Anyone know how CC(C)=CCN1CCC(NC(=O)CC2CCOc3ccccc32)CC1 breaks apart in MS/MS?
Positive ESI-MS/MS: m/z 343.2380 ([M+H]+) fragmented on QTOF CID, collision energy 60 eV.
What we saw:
s (30-100%): 84.081 [C5H10N+],105.071 [C8H9+],133.066 [C9H9O+]
m (5-30%): 69.070 [C5H9+],82.065 [C5H8N+],83.049 [C5H7O+],131.050 [C9H7O+],136.040
CCS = 180.7
